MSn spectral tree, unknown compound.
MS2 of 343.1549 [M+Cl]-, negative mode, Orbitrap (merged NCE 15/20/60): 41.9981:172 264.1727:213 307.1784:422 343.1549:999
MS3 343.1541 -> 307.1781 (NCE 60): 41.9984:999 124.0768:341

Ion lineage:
C15H24ClN4O3- -(ClH)-> C15H23N4O3-
FORMULA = C15H24N4O3
SMILES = CC(C)(C)n1cc(CNC(=O)NCC2CCC2)c(=O)[nH]c1=O
